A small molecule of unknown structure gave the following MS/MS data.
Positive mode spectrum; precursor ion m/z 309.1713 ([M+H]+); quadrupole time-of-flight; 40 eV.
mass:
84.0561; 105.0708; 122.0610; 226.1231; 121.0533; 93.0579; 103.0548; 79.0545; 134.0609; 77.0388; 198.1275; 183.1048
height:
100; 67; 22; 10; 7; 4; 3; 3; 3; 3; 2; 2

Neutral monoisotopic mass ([M+H]+): 309.1713 - 1.0073 = 308.1640 Da
Searched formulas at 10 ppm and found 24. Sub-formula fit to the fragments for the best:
C18H20N4O +1.0 ppm, 100%
C8H18F2N10O +2.3 ppm, 97%
C8H21FN10S -4.9 ppm, 98%
Checked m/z 198.1275 again - fits C14H16N+ under C18H20N4O, nothing fits under C8H21FN10S.
Most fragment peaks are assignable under C18H20N4O, so it is kept (+1.0 ppm, RDBE 11).
Sub-formulas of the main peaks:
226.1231 C15H16NO+, loss of C3H5N3
122.0610 C7H8NO+, loss of C11H13N3
105.0708 C8H9+, loss of C10H12N4O
103.0548 C8H7+, loss of C10H14N4O
93.0579 C6H7N+, loss of C12H14N3O
84.0561 C3H6N3+, loss of C15H15NO
79.0545 C6H7+, loss of C12H14N4O
Substructures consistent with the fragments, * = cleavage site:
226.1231 *CNc1cccc(OCc2ccccc2C)c1
105.0708 *Cc1ccccc1C
103.0548 *Cc1ccccc1C
93.0579 *Nc1cccc(*)c1
The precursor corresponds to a C18H20N4O species with structure C(Oc1cccc(NCc2nncn2C)c1)c1ccccc1C.
